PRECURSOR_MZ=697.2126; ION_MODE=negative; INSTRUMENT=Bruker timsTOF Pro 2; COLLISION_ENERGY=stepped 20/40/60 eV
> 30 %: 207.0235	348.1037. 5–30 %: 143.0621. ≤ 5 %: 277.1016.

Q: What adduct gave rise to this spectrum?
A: [2M-H]-
Q: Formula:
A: C16H19N3O4S
Q: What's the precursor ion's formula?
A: C32H37N6O8S2-
Q: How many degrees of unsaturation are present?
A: 9
Q: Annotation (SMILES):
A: CC1CCCN(S(=O)(=O)c2cnn(-c3ccccc3)c2)C1C(=O)O
